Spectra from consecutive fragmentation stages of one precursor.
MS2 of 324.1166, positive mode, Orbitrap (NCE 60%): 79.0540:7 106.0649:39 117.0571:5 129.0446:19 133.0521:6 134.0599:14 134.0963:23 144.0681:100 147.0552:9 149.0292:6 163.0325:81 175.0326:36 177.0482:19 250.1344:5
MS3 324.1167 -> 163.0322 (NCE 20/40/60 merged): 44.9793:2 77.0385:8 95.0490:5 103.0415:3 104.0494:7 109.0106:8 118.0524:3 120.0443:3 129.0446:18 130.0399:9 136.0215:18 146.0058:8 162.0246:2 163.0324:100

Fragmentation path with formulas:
C18H18N3OS+ -(C10H11NO)-> C8H7N2S+
1. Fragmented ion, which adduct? [M+H]+
2. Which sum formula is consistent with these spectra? C18H17N3OS
3. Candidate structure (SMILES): CCc1ccc(NC(=O)CSc2ncnc3ccccc23)cc1
